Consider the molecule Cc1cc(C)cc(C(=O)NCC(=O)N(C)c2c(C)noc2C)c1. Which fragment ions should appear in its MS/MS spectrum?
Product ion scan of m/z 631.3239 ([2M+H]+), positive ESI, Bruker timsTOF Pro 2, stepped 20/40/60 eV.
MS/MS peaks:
- HIGH [>30%]: 133.064,190.089,316.167
- MID [5-30%]: 77.039,105.071,127.087,162.091
